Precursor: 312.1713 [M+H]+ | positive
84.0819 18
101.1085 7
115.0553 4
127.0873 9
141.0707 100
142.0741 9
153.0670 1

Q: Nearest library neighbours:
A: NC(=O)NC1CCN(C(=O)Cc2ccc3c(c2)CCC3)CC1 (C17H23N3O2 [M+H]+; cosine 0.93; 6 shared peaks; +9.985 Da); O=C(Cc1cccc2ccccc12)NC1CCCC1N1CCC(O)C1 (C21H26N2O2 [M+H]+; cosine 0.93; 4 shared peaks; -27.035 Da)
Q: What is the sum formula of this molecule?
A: C18H21N3O2
Q: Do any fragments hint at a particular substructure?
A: 84.0819 = tetrahydropyridinium (piperidine type)
Q: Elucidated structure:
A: NC(=O)NC1CCN(C(=O)Cc2cccc3ccccc23)CC1
Q: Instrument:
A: Bruker timsTOF Pro 2
Q: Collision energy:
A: 40 eV
Q: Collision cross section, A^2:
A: 173.5
